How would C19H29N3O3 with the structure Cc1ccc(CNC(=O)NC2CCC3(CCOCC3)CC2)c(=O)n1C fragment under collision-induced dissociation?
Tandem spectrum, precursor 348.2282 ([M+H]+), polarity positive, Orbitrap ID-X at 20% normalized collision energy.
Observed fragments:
- 136.0757;100% = C8H10NO+
- 153.1022;54% = C8H13N2O+
- 170.1541;6% = C10H20NO+
- 179.0817;20% = C9H11N2O2+
- 348.2274;6% = C19H30N3O3+
